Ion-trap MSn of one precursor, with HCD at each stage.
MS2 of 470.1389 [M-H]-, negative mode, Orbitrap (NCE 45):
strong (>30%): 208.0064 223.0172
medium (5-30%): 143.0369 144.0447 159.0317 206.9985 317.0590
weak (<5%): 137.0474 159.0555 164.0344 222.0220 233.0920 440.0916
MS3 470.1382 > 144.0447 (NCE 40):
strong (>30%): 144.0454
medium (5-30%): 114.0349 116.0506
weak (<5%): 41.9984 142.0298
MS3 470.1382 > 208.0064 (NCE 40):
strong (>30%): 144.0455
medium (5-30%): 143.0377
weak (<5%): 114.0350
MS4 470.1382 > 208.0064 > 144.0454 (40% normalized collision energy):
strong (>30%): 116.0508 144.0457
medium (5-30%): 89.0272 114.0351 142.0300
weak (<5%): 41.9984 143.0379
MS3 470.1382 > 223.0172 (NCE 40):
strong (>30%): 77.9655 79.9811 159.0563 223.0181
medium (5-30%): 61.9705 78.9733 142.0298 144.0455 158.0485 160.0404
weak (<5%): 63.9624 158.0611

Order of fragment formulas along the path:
C23H24N3O6S- -(C14H18N2O3)-> C9H6NO3S- -(O2S)-> C9H6NO-
C23H24N3O6S- -(C14H17NO3)-> C9H7N2O3S-
{"formula": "C23H25N3O6S", "smiles": "COc1ccc(NC(=O)C2CCN(S(=O)(=O)c3ccc4[nH]c(=O)ccc4c3)CC2)c(OC)c1"}
